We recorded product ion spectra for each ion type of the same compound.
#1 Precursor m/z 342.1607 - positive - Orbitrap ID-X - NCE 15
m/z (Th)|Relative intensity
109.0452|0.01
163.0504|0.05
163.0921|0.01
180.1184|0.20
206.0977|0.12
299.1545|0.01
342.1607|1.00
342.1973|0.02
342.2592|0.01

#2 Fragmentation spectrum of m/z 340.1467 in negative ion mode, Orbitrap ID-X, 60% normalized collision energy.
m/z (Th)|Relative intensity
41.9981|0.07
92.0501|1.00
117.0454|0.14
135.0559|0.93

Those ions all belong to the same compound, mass 341.1534 from 342.1607 as [M+H]+, 341.1540 from 340.1467 as [M-H]-.
formula	C19H20FN3O2
fragments	from the [M+H]+ precursor, 206.0977 C12H13FNO+; 180.1184 C11H15FN+; 163.0504 C8H7N2O2+
smiles	NC(=O)c1ccc(NC(=O)N2CCCC2Cc2ccc(F)cc2)cc1
